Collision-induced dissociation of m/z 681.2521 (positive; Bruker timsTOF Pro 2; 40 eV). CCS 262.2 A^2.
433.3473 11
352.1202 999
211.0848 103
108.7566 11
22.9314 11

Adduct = [2M+Na]+
Neutral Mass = 329.1310
Formula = C16H19N5OS
Fragments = 352.1202 C16H19N5NaOS+; 211.0848 C11H12N2NaO+
Smiles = c1(SCc2ncnn2CC)nccn1-c1ccc(OC)cc1C
